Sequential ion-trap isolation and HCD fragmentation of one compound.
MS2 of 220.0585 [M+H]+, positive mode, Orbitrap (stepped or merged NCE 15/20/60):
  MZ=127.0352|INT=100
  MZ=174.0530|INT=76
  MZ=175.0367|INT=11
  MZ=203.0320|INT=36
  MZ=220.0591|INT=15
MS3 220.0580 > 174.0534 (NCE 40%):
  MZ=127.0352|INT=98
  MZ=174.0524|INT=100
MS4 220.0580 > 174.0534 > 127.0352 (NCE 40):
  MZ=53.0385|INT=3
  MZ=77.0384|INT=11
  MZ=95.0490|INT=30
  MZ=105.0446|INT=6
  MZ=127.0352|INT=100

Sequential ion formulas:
C9H9F3NO2+ -(CH2O2)-> C8H7F3N+ -(CH2FN)-> C7H5F2+
FORMULA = C9H8F3NO2
SMILES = NC(C(=O)O)c1ccc(C(F)(F)F)cc1
